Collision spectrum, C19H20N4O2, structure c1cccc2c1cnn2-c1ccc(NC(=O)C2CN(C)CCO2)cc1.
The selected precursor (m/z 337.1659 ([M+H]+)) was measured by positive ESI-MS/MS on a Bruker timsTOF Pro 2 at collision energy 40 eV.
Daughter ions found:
over 30%: 100.076 [C5H10NO+]
5 to 30%: 70.066 [C4H8N+] 72.082 [C4H10N+] 210.103 [C13H12N3+]
